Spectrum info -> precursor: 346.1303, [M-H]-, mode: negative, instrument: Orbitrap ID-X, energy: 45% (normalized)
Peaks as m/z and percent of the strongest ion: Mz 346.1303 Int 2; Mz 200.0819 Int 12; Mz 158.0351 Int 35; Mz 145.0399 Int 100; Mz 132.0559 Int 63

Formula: C19H17N5O2
Rdbe: 14
Smiles: CCC(C(=O)Nc1nc2ccccc2[nH]1)n1cnc2ccccc2c1=O
